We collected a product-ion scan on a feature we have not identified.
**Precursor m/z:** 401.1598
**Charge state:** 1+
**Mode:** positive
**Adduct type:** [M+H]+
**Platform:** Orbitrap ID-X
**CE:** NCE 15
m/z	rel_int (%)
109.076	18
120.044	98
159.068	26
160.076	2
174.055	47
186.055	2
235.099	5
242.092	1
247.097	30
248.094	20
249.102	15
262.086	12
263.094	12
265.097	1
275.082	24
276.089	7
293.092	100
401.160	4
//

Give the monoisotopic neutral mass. 400.1535. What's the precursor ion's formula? C23H21N4O3+. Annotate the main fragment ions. 293.092 C17H13N2O3+; 275.082 C17H11N2O2+; 248.094 C16H12N2O+; 159.068 C10H9NO+; 120.044 C7H6NO+. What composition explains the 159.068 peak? C10H9NO+. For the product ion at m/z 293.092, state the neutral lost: C6H8N2. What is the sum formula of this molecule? C23H20N4O3. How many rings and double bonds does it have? 16. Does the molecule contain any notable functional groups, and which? phenol; aniline nitrogen; nitro; benzene ring; pyridine. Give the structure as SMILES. Cc1ccnc(NC(c2ccccc2[N+](=O)[O-])c2ccc3ccc(C)nc3c2O)c1. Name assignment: BoNT-IN-1.
